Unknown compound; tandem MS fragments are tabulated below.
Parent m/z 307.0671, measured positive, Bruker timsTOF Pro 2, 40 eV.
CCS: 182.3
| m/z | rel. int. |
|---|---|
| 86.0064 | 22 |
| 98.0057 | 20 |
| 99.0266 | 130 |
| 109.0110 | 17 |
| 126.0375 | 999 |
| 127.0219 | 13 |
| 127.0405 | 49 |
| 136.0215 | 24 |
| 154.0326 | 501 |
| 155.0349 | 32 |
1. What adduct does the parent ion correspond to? [M+H-CH3OH]+
2. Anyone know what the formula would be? C16H19ClN2O2S
3. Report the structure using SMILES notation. COC(CNC(=O)c1ncsc1C(C)C)c1ccc(Cl)cc1
